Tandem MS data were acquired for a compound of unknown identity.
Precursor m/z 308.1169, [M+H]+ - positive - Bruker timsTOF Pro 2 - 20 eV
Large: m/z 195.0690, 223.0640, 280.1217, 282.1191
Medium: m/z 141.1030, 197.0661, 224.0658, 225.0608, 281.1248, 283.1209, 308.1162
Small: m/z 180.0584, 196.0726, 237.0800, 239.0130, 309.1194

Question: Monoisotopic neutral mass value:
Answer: 307.1088
Question: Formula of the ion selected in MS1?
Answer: C15H19ClN3O2+
Question: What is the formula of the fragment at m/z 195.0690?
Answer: C10H12ClN2+
Question: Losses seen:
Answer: CO (carbon monoxide) to 280.1217
Question: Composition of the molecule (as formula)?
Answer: C15H18ClN3O2
Question: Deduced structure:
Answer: C=CCNC(=O)CN1CCNC(=O)C1c1ccccc1Cl
